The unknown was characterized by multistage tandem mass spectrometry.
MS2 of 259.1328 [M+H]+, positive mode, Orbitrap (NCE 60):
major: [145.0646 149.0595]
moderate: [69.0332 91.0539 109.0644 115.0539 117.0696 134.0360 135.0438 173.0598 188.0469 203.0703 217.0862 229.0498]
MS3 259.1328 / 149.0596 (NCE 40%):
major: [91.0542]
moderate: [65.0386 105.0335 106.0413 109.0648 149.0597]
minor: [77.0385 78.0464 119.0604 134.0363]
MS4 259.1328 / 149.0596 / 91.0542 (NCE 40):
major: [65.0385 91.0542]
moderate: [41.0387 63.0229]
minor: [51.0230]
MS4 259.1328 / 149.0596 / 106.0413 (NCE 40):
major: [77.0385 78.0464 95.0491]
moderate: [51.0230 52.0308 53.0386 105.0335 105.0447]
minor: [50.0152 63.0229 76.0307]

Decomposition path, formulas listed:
C16H19O3+, minus C7H10O gives C9H9O2+, minus C2H2O2 gives C7H7+
C16H19O3+, minus C7H10O gives C9H9O2+, minus C2H3O gives C7H6O+
Anyone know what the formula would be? C16H18O3
Can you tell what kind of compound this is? Organoheterocyclic compounds > Benzopyrans > 1-benzopyrans
Give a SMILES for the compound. C=CC(C)(C)c1c(OC)oc2cccc(C)c2c1=O
